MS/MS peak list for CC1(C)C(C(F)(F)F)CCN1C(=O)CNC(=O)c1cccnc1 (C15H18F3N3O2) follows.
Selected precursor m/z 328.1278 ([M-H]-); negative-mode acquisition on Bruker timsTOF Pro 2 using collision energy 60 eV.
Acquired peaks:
high (30-100%): m/z 106.066 117.046
mid (5-30%): m/z 66.035 78.035 78.037 97.040 126.072 131.060 133.044 146.063 208.085
low (0-5%): m/z 121.042
CCS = 173.6
